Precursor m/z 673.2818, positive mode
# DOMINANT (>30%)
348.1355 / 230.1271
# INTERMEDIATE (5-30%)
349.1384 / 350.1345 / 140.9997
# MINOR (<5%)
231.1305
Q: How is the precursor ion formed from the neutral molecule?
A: [2M+Na]+
Q: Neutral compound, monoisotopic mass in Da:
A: 325.1460
Q: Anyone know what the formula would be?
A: C15H23N3O3S
Q: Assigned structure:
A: n1c(C2CC2)cc(NC(=O)CC(C)C)n1C1CCS(=O)(=O)C1
Q: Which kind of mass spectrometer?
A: Bruker timsTOF Pro 2
Q: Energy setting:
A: 20/40/60 eV combined
Q: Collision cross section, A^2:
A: 251.2
